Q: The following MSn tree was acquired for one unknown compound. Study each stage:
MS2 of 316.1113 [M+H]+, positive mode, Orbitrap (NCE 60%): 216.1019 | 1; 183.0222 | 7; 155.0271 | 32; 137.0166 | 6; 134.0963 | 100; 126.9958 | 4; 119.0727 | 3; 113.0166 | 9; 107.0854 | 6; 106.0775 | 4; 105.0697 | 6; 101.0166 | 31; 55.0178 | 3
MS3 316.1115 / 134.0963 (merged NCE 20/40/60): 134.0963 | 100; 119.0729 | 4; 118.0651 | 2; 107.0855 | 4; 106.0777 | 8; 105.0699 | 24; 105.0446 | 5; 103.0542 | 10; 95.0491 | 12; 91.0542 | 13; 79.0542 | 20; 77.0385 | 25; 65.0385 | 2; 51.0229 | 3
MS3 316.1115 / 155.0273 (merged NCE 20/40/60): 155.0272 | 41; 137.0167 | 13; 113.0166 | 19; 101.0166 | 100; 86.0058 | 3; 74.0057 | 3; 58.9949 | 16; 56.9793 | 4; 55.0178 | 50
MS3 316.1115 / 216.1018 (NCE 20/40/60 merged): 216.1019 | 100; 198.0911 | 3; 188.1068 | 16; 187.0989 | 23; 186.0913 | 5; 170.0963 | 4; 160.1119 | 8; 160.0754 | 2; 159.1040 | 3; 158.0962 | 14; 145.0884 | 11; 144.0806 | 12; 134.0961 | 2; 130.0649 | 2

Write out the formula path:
C16H18N3O2S+, minus C7H6N2O2S gives C9H12N+
C16H18N3O2S+, minus C10H11NO gives C6H7N2OS+
C16H18N3O2S+, minus C3H4N2S gives C13H14NO2+
- Which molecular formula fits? C16H17N3O2S
- Any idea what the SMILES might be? Cc1cc(C)cc(N2CC(C(=O)Nc3nccs3)CC2=O)c1
